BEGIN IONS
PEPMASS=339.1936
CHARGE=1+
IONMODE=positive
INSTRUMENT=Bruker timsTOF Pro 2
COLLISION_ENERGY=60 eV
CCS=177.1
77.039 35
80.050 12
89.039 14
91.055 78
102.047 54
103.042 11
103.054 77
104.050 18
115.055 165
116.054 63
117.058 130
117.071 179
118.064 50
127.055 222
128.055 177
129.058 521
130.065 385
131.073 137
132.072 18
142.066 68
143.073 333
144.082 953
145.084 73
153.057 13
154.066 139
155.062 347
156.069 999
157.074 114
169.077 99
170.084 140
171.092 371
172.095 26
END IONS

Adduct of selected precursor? [M+H]+. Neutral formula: C18H22N6O. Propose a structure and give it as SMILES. COC1CN(Cc2ccnn2-c2ccccc2C)CC1c1c[nH]nn1.
